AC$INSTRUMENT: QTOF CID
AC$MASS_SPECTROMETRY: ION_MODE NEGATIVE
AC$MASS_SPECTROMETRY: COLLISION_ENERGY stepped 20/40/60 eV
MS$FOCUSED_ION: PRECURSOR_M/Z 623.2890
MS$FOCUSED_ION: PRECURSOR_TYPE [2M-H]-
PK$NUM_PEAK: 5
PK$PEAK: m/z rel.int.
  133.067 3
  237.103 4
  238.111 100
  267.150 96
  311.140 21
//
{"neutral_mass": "312.1474", "formula": "C18H20N2O3", "fragments": "311.140 C18H19N2O3-; 267.150 C17H19N2O-; 237.103 C15H13N2O-", "smiles": "CCOc1ccc2c(c1)CN(C(C(=O)O)c1cccnc1)CC2"}
